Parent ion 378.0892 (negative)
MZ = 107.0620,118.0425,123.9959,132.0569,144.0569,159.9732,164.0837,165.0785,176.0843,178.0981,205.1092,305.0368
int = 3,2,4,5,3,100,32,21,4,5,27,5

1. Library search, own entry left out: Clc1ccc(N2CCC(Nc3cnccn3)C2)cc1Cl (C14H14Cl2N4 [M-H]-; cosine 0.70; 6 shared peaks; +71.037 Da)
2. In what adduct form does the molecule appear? [M-H]-
3. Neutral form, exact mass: 379.0967
4. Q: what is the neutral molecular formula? C17H19Cl2N5O
5. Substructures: amide; aniline nitrogen; benzene ring; pyrrolidine; aryl chloride
6. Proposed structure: CN(C)C(=O)c1ccc(NC2CCN(c3ccc(Cl)cc3Cl)C2)nn1
7. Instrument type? Bruker timsTOF Pro 2
8. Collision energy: 40 eV
9. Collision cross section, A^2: 207.0
